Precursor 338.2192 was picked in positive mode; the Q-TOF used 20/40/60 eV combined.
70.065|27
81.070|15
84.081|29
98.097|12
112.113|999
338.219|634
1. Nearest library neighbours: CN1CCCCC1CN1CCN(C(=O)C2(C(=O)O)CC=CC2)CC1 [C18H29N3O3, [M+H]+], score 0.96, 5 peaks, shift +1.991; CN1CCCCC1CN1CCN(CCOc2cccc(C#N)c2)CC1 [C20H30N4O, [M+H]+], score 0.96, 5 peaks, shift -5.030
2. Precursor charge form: [M+H]+
3. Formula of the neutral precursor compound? C16H27N5O3
4. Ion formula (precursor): C16H28N5O3+
5. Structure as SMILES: Cc1nn(CC(=O)N2CCN(CC3CCCCN3C)CC2)c(=O)o1
